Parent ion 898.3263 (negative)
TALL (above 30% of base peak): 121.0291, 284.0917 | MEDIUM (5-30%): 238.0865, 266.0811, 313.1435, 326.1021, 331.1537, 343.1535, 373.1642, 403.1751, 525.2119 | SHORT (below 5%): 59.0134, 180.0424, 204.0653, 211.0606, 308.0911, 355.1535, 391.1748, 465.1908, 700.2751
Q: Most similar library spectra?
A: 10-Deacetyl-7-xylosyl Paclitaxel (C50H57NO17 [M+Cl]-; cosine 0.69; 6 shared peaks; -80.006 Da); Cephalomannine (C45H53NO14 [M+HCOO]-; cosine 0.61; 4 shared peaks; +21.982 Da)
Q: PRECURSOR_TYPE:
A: [M+HCOO]-
Q: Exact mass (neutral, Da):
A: 853.3310
Q: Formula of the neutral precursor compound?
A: C47H51NO14
Q: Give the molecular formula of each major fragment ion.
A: 284.0917 C16H14NO4-; 266.0811 C16H12NO3-; 121.0291 C7H5O2-
Q: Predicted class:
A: Lipids and lipid-like molecules > Prenol lipids > Diterpenoids
Q: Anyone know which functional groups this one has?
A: ester; amide; ketone; alcohol; benzene ring
Q: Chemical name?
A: 7-Epitaxol
Q: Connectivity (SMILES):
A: CC(=O)OC1C(=O)C2(C)C(O)CC3OCC3(OC(C)=O)C2C(OC(=O)c2ccccc2)C2(O)CC(OC(=O)C(O)C(NC(=O)c3ccccc3)c3ccccc3)C(C)=C1C2(C)C
Q: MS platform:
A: Orbitrap ID-X
Q: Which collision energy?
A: NCE 20%
